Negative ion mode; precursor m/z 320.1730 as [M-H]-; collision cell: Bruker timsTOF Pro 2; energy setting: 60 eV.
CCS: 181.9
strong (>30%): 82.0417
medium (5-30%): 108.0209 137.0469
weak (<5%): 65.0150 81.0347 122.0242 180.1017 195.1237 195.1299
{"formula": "C15H23N5O3", "smiles": "CC(C)CC(NC(=O)C1CCC(=O)N1C)C(=O)Nc1cc[nH]n1"}
